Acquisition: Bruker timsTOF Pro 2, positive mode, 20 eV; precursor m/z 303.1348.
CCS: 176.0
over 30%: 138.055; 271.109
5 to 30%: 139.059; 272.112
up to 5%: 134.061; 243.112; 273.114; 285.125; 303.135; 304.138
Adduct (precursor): [M+H]+
Which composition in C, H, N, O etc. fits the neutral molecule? C16H18N2O4
Give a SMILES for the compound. O=C(OC)c1cc(NC(=O)c2ncoc2C(C)C)ccc1C
